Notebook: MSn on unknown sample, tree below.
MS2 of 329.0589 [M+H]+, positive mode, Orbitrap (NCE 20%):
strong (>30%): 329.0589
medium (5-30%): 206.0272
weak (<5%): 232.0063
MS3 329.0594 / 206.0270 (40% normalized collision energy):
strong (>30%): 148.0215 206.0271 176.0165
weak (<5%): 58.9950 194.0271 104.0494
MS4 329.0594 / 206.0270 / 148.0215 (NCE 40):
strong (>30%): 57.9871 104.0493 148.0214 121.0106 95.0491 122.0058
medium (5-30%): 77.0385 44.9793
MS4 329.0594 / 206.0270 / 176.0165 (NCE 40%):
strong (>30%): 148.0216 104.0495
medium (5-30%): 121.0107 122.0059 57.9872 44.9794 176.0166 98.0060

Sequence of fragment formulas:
C16H13N2O4S+, minus C6H5NO2 gives C10H8NO2S+, minus C2H2O2 gives C8H6NS+
C16H13N2O4S+, minus C6H5NO2 gives C10H8NO2S+, minus CH2O gives C9H6NOS+
1. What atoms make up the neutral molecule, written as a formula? C16H12N2O4S
2. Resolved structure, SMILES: O=C(NCc1ccoc1)c1cnc(-c2ccc3c(c2)OCO3)s1
